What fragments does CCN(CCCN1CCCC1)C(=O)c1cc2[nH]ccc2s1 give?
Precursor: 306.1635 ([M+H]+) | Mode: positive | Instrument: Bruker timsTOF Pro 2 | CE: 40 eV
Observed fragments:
High: 150.0016. Mid: 122.0065, 235.0906. Low: 112.1129.
Collision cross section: 173.8
